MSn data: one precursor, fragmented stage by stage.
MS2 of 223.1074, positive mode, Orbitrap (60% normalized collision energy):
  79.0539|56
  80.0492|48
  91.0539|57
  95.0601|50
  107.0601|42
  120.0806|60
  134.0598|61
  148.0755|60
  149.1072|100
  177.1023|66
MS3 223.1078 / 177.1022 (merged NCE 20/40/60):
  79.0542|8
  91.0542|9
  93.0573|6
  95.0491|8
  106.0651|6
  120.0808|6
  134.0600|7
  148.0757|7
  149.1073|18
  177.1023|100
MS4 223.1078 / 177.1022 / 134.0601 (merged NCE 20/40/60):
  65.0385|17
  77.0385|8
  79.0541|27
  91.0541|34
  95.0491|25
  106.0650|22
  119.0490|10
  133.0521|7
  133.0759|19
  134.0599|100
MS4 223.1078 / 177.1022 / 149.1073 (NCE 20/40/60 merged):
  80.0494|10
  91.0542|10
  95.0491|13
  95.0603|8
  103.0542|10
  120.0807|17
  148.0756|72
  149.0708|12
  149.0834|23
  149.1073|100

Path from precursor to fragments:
C11H15N2O3+, minus CH2O2 gives C10H13N2O+, minus C2H5N gives C8H8NO+
C11H15N2O3+, minus CH2O2 gives C10H13N2O+, minus CO gives C9H13N2+
1. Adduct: [M+H]+
2. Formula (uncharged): C11H14N2O3
3. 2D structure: O=C(O)Cn1nc2c(cc1=O)CCCCC2
